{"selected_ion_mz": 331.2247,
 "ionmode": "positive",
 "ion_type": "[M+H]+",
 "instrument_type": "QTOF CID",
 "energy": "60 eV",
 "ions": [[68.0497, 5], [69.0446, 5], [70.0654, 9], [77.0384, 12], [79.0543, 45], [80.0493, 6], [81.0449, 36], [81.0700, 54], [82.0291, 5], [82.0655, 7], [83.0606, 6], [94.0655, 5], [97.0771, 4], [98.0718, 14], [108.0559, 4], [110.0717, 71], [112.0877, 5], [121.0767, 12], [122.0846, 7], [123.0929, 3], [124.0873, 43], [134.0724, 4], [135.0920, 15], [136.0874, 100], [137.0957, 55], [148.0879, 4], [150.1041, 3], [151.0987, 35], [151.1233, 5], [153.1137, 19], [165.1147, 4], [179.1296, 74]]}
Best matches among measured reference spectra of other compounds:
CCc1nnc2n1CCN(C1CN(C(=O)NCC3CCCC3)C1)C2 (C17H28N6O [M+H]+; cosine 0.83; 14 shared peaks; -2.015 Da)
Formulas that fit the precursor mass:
C17H26N6O (+1.9 ppm), C16H30F4O2 (-2.3 ppm), C11H28F2N6O3 (-5.1 ppm), C21H30O3 (-6.3 ppm); 17 CHNOPSFCl formulas within 10 ppm
Which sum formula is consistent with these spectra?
C17H26N6O
Fragment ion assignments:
179.1296 C9H15N4+; 136.0874 C7H10N3+; 110.0717 C5H8N3+
Proposed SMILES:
CCc1nnc2n1CCN(C1CN(C(=O)NC3C=CCCC3)C1)C2
